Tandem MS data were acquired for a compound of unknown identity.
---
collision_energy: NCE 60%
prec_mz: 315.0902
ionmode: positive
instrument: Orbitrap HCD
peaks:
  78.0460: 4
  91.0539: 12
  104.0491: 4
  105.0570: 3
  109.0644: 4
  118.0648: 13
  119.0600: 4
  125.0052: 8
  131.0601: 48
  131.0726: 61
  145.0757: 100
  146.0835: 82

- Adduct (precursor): [M+H]+
- Mass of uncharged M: 314.0837
- Top-ranked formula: C15H14N4O2S
- From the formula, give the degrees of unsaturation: 11
- What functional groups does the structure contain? benzene ring
- Structure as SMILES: Cc1ccc(-n2nnnc2CS(=O)(=O)c2ccccc2)cc1
